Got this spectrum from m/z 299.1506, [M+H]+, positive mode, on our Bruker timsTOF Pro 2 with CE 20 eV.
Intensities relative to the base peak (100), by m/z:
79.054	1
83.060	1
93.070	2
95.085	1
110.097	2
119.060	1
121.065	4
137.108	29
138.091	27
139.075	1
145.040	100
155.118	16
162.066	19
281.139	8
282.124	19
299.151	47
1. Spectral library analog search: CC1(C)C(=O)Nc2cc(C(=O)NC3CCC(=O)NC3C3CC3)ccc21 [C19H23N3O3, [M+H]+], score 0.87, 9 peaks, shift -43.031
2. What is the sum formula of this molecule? C16H18N4O2
3. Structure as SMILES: C1(=O)CCC(NC(=O)c2cc3cccnc3[nH]2)C(C2CC2)N1
4. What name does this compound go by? N-[(2S,3R)-2-cyclopropyl-6-oxopiperidin-3-yl]-1H-pyrrolo[2,3-b]pyridine-2-carboxamide
